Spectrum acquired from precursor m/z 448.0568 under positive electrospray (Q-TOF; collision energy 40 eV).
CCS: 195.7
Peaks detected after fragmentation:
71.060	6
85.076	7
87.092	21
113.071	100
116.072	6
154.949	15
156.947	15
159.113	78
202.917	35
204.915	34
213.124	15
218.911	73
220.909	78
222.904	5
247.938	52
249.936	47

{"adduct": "[M+H]+", "formula": "C16H22BrN3O5S", "smiles": "CCOC(=O)N1CCN(C(=O)CCNS(=O)(=O)c2ccc(Br)cc2)CC1"}
